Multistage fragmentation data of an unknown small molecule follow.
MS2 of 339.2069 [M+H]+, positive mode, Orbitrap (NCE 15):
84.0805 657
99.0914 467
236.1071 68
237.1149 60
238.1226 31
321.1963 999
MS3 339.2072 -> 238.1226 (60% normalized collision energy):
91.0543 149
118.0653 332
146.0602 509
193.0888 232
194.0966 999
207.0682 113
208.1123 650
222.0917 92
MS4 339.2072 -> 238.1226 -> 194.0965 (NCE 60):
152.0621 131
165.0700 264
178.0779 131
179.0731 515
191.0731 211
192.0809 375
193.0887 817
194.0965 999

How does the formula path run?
C21H27N2O2+ -(C5H11NO)-> C16H16NO+ -(C2H4O)-> C14H12N+
Composition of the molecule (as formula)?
C21H26N2O2
Enter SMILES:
Cc1cccc(C(O)(C(=O)NN2CCCCC2)c2cccc(C)c2)c1
Molecule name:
2-hydroxy-2,2-bis(3-methylphenyl)-N-(1-piperidinyl)acetamide
